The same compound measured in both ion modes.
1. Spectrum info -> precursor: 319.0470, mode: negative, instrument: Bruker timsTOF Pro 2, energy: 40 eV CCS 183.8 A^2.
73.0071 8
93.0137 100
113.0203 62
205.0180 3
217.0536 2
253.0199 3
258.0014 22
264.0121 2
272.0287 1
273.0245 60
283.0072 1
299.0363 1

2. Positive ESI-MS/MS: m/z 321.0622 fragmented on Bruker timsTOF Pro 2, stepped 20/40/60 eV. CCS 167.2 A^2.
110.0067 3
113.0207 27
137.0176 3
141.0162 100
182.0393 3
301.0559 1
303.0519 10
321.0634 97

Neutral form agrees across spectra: 320.0543 from 319.0470 as [M-H]-, 320.0549 from 321.0622 as [M+H]+.
formula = C14H10F2N4OS
fragments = from the [M+H]+ precursor, 303.0519 C14H9F2N4S+, 113.0207 C6H3F2+
smiles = Cn1nc(-c2cccs2)nc1NC(=O)c1ccc(F)cc1F
